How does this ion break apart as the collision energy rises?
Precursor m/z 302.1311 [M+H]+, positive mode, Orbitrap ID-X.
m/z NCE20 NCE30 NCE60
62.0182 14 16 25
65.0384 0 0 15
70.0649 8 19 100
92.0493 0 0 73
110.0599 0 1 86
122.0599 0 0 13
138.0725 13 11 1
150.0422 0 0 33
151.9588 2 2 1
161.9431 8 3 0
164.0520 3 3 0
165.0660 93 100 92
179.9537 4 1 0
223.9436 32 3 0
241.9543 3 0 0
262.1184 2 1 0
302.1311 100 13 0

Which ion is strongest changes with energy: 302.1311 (C13H18F2N3O3+) at the low end, 70.0649 (C4H8N+) at the high end.
1. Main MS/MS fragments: 165.0660 C8H9N2O2+; 150.0422 C7H6N2O2+; 138.0725 C5H10F2NO+; 122.0599 C7H8NO+; 110.0599 C6H8NO+; 92.0493 C6H6N+; 70.0649 C4H8N+
2. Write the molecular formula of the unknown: C13H17F2N3O3
3. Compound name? (3R)-3-(difluoromethoxy)-N-(3-methoxy-6-methylpyridin-2-yl)pyrrolidine-1-carboxamide
4. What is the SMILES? COc1ccc(C)nc1NC(=O)N1CCC(OC(F)F)C1
